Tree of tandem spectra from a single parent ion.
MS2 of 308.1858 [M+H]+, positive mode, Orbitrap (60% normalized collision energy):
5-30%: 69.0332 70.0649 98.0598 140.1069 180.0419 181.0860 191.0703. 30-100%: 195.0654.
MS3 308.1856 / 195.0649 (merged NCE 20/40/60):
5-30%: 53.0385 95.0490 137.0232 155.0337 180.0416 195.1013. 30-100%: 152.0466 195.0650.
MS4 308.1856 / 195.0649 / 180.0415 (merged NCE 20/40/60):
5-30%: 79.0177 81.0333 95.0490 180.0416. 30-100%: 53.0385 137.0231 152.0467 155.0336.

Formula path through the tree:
C17H26NO4+, minus C7H15N gives C10H11O4+, minus CH3 gives C9H8O4+
Q: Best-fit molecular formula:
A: C17H25NO4
Q: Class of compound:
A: Carbonyl compounds
Q: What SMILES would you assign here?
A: c1c(OC)cc(OC)c(C(=O)CCCN2CCCC2)c1OC
Q: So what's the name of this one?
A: Buflomedil
